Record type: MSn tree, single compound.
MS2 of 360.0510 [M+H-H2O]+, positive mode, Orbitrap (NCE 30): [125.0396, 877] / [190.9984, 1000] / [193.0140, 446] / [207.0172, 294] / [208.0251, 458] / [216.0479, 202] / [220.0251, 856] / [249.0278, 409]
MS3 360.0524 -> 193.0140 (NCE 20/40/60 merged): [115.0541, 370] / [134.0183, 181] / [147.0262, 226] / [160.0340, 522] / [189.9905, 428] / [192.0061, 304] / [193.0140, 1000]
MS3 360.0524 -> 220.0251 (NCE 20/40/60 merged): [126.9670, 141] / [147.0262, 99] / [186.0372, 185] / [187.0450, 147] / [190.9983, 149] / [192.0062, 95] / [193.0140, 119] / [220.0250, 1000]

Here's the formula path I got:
C18H15FNO2S2+ -(C8H6FNO2)-> C10H9S2+
C18H15FNO2S2+ -(C7H5FO2)-> C11H10NS2+
1. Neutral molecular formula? C18H16FNO3S2
2. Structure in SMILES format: O=C(COc1ccccc1F)NCC(O)c1ccc(-c2cccs2)s1
